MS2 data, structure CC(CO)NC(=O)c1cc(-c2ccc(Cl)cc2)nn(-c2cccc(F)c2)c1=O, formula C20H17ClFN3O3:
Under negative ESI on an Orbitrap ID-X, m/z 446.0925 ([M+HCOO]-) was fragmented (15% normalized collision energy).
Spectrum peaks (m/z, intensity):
400.085  1000
44.998  707
100.040  634
